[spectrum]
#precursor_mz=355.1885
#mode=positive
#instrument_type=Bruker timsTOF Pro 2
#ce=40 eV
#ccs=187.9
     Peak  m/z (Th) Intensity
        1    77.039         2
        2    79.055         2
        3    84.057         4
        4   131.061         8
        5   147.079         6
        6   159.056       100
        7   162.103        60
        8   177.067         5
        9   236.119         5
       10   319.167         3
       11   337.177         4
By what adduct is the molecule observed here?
[M+H]+
What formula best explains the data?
C18H22N6O2
Elucidated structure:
Cc1ccn2cc(C(=O)NCC3CC(c4nncn4C)CC3O)nc2c1
